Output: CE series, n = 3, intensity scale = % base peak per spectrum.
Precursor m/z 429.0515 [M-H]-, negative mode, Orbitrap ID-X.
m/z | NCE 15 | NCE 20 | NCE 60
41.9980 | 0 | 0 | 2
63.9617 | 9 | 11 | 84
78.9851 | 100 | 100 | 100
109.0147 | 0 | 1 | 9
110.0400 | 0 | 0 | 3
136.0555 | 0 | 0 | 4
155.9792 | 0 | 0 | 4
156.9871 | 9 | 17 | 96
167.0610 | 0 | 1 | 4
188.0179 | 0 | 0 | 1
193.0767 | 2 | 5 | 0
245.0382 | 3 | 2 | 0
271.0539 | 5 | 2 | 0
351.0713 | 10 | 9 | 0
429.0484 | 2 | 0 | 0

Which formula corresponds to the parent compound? C18H20ClFN2O3S2. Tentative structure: CS(=O)(=O)N(CC(=O)NCCSCc1cccc(Cl)c1)c1ccc(F)cc1.
